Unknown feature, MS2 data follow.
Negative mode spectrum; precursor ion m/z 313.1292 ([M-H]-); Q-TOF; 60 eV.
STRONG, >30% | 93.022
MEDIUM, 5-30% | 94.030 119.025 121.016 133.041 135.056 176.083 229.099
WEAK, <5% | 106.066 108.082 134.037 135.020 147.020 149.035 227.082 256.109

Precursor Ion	C16H17N4O3-
Formula	C16H18N4O3
Rdbe	10
Groups	amide, phenol, pyridine, pyrrolidine
Smiles	Cc1noc(C23CCCC2CN(C(=O)c2ccc(O)nc2)C3)n1
